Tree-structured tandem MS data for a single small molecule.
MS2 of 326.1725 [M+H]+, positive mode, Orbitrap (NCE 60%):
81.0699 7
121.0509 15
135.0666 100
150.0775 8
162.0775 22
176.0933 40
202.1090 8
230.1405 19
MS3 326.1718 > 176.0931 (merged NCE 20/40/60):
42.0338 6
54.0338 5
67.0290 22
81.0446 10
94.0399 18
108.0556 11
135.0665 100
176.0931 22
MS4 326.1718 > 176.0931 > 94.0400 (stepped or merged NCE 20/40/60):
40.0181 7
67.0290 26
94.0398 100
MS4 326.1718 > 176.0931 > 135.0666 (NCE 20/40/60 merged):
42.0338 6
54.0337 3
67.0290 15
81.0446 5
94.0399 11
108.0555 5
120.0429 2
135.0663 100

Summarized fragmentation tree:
C16H20N7O+ -(C8H10N2O)-> C8H10N5+ -(C2H3N)-> C6H7N4+
Question: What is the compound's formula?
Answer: C16H19N7O
Question: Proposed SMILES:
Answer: Cc1nnc2c(N3CCCC(COc4ncccn4)C3)nccn12
